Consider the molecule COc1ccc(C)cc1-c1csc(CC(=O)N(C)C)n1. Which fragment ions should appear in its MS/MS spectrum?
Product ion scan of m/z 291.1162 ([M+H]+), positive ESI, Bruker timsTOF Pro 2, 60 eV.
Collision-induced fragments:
72.0448 0.31
91.0544 0.40
105.0704 0.69
133.0640 0.35
135.0266 0.62
145.0652 0.78
163.0217 1.00
CCS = 165.9
